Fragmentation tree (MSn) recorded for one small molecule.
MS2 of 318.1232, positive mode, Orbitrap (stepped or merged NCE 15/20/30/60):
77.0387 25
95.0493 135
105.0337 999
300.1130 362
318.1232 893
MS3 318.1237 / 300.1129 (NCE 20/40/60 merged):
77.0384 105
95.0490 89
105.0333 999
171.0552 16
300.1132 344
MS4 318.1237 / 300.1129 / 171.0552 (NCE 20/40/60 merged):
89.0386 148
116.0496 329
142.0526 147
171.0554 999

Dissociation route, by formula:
C19H16N3O2+, minus H2O gives C19H14N3O+
{"adduct": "[M+H]+", "formula": "C19H15N3O2", "smiles": "C(=O)(Nc1cccc(NC(=O)c2ccccc2)n1)c1ccccc1"}
